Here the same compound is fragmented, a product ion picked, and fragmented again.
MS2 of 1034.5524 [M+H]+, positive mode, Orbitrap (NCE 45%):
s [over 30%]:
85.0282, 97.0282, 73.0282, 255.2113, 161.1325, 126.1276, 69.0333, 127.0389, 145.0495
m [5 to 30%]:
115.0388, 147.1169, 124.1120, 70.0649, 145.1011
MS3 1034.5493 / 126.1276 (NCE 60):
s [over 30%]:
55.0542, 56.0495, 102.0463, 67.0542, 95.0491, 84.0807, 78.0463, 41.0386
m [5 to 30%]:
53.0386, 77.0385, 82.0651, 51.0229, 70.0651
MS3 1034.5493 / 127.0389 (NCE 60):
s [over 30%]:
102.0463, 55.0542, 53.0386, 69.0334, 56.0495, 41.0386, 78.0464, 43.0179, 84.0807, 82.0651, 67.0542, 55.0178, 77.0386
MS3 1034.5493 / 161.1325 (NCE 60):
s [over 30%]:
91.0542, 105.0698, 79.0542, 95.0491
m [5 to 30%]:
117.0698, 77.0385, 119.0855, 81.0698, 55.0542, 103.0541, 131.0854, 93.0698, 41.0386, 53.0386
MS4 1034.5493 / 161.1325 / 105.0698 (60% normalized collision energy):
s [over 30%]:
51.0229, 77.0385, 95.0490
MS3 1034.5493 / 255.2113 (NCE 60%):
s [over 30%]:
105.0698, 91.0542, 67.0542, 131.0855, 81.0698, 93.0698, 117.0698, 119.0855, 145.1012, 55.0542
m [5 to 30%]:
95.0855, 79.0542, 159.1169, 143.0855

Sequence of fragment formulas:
C50H84NO21+, minus C42H68O21 gives C8H16N+
C50H84NO21+, minus C44H77NO18 gives C6H7O3+
{"formula": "C50H83NO21", "class": "Lipids and lipid-like molecules > Steroids and steroid derivatives > Steroidal glycosides", "name": "Tomatine", "smiles": "CC1CCC2(NC1)OC1CC3C4CCC5CC(OC6OC(CO)C(OC7OC(CO)C(O)C(OC8OCC(O)C(O)C8O)C7OC7OC(CO)C(O)C(O)C7O)C(O)C6O)CCC5(C)C4CCC3(C)C1C2C", "main_family": "Solanaceae"}
